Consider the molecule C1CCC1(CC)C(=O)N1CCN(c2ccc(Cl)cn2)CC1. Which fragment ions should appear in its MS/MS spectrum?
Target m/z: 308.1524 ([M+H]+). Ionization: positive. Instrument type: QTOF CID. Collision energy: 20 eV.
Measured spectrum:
BEGIN PEAKS
83.086, 1.000 C6H11+
111.081, 0.112 C7H11O+
196.064, 0.086 C9H11ClN3+
308.154, 0.744 C16H23ClN3O+
END PEAKS
